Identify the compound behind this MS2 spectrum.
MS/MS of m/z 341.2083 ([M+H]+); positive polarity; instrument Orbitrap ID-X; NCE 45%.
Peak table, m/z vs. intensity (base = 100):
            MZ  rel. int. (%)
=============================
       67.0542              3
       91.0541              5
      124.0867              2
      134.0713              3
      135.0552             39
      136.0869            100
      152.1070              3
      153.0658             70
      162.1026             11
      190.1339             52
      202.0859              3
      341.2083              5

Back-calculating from [M+H]+, 341.2083 - 1.0073 yields a neutral mass of 340.2010 Da.
Considering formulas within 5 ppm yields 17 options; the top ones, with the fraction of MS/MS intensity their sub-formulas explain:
C18H24N6O -0.4 ppm, 99%
C18H32N2S2 +1.0 ppm, 3%
C10H26ClFN10 -1.2 ppm, 44%
C15H25FN6O2 -3.8 ppm, 99%
Rather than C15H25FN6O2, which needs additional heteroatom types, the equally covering C18H24N6O is selected (-0.4 ppm, RDBE 10).
Top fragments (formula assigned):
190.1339 C11H16N3+, loss of C7H9N3O
162.1026 C9H12N3+, loss of C9H13N3O
136.0869 C7H10N3+, loss of C11H15N3O
134.0713 C7H8N3+, loss of C11H17N3O
Give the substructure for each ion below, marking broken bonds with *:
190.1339 *C1CCN(c2cc(CC)ncn2)CC1
ID: CCc1cc(N2CCC(NC(=O)c3cc4n(n3)CCC4)CC2)ncn1  FORMULA: C18H24N6O
